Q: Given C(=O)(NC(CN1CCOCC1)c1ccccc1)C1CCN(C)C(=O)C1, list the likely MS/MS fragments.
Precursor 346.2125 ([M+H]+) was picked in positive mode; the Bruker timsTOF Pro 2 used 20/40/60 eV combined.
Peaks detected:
ABUNDANT [over 30%]: 139.0872 [C7H11N2O+],190.1232 [C12H16NO+],259.1447 [C15H19N2O2+],346.2129 [C19H28N3O3+]
LESS ABUNDANT [5 to 30%]: 103.0547 [C8H7+],112.0761 [C6H10NO+],120.0812 [C8H10N+],140.0711 [C7H10NO2+]
CCS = 178.7
